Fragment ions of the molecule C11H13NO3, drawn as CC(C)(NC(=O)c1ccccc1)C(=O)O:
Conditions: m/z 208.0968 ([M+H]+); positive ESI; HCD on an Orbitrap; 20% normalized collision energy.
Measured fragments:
162.0912 5 C10H12NO+
105.0332 100 C7H5O+
58.0648 21 C3H8N+
